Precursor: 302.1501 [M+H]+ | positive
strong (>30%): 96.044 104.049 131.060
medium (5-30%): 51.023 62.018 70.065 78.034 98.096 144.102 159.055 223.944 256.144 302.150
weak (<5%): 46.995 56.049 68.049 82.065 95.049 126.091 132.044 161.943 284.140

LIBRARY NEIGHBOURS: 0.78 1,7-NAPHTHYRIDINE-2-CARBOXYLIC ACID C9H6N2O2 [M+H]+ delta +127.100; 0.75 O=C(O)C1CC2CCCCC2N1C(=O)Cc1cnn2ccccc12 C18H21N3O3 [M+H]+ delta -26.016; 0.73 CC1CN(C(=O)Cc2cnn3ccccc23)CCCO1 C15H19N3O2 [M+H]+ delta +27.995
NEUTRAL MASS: 301.1426
FORMULA: C16H19N3O3
PRECURSOR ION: C16H20N3O3+
SMILES: CC1(C(=O)O)CCCN(C(=O)Cc2cnn3ccccc23)C1
INSTRUMENT: Orbitrap ID-X, MSn scans merged into one pseudo-MS2
COLLISION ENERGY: merged NCE 20/30/40/60
